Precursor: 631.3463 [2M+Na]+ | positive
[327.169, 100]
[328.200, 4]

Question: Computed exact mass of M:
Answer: 304.1787
Question: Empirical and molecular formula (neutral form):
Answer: C17H24N2O3
Question: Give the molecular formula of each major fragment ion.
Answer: 327.169 C17H24N2NaO3+
Question: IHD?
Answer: 7
Question: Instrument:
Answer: Bruker timsTOF Pro 2
Question: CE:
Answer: 60 eV
Question: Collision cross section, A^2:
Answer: 235.0
